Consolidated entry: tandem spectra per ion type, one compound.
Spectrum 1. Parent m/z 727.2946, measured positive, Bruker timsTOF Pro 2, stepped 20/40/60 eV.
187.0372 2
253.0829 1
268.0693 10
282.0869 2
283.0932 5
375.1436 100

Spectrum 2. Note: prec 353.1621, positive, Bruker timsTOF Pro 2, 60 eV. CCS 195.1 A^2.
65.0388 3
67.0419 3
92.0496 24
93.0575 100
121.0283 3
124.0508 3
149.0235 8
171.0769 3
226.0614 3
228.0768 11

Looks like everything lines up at 352.1527 from 727.2946 as [2M+Na]+, 352.1548 from 353.1621 as [M+H]+ neutral.
Which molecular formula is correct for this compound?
C19H20N4O3
Major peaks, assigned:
from the [2M+Na]+ precursor, 375.1436 C19H20N4NaO3+, 268.0693 C12H11N3NaO3+
Structural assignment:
CCOc1cc(C(=O)Nc2ccn(C)n2)ccc1OCc1ccncc1
Q: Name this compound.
3-ethoxy-N-(1-methyl-1H-pyrazol-3-yl)-4-[(pyridin-4-yl)methoxy]benzamide
